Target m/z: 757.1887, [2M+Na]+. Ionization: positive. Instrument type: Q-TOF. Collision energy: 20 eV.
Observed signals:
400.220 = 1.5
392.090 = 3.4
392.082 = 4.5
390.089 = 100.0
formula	C19H17N3O3S
rdbe	13
